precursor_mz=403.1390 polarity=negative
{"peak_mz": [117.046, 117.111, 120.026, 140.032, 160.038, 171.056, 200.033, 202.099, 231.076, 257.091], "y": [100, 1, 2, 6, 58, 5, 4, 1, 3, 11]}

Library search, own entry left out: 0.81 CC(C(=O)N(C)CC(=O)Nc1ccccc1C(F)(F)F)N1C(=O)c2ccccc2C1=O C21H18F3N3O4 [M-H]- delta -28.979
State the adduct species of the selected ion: [M-H]-
Possible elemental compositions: C20H19F3N4O2 (+0.7 ppm), C15H28ClF2N2O4P (+4.8 ppm), C12H21ClN10O4 (+6.7 ppm), C20H24F4O2S (+7.3 ppm), C10H23F3N10S2 (-9.4 ppm); 153 CHNOPSFCl formulas within 10 ppm
Which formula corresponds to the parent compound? C20H19F3N4O2
Peak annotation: 257.091 C12H12F3N2O-, 171.056 C10H7N2O-, 160.038 C7H5F3N-, 140.032 C7H4F2N-, 117.046 C7H5N2-
IHD? 12
Compound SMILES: CC(C(=O)Nc1ccccc1C#N)N(C)CC(=O)Nc1ccccc1C(F)(F)F
Instrument: Bruker timsTOF Pro 2
Which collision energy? 40 eV
Collision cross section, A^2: 191.8
